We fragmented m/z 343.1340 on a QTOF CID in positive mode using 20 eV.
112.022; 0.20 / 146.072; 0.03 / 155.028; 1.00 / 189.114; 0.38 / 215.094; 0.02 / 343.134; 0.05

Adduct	[M+H]+
Formula	C16H18N6OS
Fragments	189.114 C10H13N4+, 155.028 C6H7N2OS+, 112.022 C5H6NS+
Rdbe	11
Smiles	Cc1csc(CNC(=O)N2CCN(c3cc(C#N)ccn3)CC2)n1
Name	4-(4-cyanopyridin-2-yl)-N-[(4-methyl-1,3-thiazol-2-yl)methyl]piperazine-1-carboxamide
